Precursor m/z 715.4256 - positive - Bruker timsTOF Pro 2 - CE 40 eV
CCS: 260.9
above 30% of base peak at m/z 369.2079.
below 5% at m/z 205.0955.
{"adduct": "[2M+Na]+", "formula": "C16H28F2N4O2"}
